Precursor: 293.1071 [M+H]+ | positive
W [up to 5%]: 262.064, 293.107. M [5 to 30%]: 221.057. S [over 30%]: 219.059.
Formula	C13H16N4O2S
Fragments	262.064 C12H12N3O2S+, 219.059 C11H11N2OS+
Smiles	CNC(=O)NC(=O)C(C)Sc1nc(C)cc(C)c1C#N
Instrument	Bruker timsTOF Pro 2
Collision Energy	20 eV
Ccs	166.7
